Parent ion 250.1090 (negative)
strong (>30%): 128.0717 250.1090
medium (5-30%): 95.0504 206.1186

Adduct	[M-H]-
Neutral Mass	251.1158
Candidate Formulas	C13H17NO4 (+2.1 ppm), C8H18ClN5O2 (+5.5 ppm), C7H18N5O3P (+6.2 ppm); 9 CHNOPSFCl formulas within 10 ppm
Formula	C13H17NO4
Neutral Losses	CO2 (carbon dioxide) to 206.1186
Groups	carboxylic acid, amide, piperidine, furan
Smiles	c1(CCC(=O)N2CCC(C(=O)O)CC2)ccco1
Instrument	Bruker timsTOF Pro 2
Collision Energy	20 eV
Ccs	167.5
